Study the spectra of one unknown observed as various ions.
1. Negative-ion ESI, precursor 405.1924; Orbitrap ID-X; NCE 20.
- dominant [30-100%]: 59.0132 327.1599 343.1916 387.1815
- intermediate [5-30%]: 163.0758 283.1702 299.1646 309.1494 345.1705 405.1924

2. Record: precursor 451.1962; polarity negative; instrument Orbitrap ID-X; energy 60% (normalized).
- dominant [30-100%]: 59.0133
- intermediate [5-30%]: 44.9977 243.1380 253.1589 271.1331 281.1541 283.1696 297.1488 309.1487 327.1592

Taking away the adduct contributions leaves 406.1997 from 405.1924 as [M-H]-; 406.1980 from 451.1962 as [M+HCOO]-.
Anyone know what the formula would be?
C22H30O7
Give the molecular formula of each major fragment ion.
from the [M-H]- precursor, 387.1815 C22H27O6-, 345.1705 C20H25O5-, 343.1916 C21H27O4-, 327.1599 C20H23O4-, 59.0132 C2H3O2-
Assigned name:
Lasiokaurin
Write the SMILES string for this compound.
C=C1C(=O)C23C(O)C1CCC2C12COC3(O)C(O)C1C(C)(C)CCC2OC(C)=O
